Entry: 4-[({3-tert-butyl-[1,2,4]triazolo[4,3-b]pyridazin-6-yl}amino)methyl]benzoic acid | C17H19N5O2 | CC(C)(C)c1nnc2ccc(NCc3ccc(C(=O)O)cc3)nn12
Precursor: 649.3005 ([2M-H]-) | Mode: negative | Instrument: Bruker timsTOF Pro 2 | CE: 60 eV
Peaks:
peak_list = [(324.1465,16,"C17H18N5O2-"),(280.1565,28,"C16H18N5-"),(190.1097,100,"C9H12N5-"),(175.0988,23,"C9H11N4-")]
Collision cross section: 273.6
